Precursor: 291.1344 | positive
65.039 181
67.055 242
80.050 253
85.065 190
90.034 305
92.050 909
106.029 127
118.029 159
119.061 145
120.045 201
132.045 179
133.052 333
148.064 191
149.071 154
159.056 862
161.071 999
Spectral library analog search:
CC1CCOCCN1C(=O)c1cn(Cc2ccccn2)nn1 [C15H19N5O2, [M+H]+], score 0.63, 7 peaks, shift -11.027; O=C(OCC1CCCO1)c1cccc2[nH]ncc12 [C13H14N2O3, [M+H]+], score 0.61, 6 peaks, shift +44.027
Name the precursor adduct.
[M+H]+
Q: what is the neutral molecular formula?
C15H18N2O4
Assigned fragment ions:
161.071 C9H9N2O+, 159.056 C9H7N2O+, 133.052 C8H7NO+, 92.050 C6H6N+, 90.034 C6H4N+
Equivalents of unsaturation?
8
What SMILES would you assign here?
Cc1nc2c(NC(=O)COCC3CCCO3)cccc2o1
Which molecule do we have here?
N-(2-methyl-1,3-benzoxazol-4-yl)-2-[(oxolan-2-yl)methoxy]acetamide
Instrument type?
Bruker timsTOF Pro 2
Collision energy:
60 eV
CCS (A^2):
164.1
